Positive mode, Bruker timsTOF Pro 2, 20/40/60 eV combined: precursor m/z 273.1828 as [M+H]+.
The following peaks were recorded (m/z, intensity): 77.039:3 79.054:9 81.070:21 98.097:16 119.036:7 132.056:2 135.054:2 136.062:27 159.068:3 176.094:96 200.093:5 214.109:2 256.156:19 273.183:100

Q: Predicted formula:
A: C14H20N6
Q: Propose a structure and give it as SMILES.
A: NCC1CCC(Nc2ncnc3c2ncn3C2CC2)C1
Q: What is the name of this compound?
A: N-[3-(aminomethyl)cyclopentyl]-9-cyclopropyl-9H-purin-6-amine
